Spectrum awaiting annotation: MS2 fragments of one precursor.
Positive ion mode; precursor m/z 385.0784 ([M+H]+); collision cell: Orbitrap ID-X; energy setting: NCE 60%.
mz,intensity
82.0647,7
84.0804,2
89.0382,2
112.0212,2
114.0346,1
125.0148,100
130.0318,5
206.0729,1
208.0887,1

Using [M+H]+, the arithmetic 385.0784 - 1.0073 gives 384.0711 Da for M.
Formula: C17H18ClFN2O3S, +0.1 ppm, RDBE 9 (one of 99 candidates at 5 ppm).
Fragments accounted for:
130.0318 C5H8NOS+, loss of C12H11ClFNO2
82.0647 C5H8N+, loss of C12H11ClFNO3S
Note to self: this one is O=S(=O)(Cc1cccc(Cl)c1)N1CCC(COc2ccc(F)cn2)C1, C17H18ClFN2O3S.
